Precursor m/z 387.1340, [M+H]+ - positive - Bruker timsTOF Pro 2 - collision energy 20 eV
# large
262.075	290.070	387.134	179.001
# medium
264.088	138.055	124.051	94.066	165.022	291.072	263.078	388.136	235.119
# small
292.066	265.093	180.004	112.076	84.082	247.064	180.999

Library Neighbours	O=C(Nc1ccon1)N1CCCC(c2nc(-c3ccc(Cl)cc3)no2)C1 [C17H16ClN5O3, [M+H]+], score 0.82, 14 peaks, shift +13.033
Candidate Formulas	C18H19ClN6O2 (+2.4 ppm), C13H27N2O7PS (-2.4 ppm), C9H20F5N6O3P (+3.3 ppm), C24H16F2N2O (+9.5 ppm); 140 CHNOPSFCl formulas within 10 ppm
Formula	C18H19ClN6O2
Fragments	290.070 C14H13ClN3O2+, 262.075 C13H13ClN3O+, 179.001 C8H4ClN2O+, 165.022 C8H6ClN2+, 124.051 C5H6N3O+, 94.066 C6H8N+
Smiles	c1nn(C)cc1NC(=O)N1CCCC(c2nc(-c3ccc(Cl)cc3)no2)C1
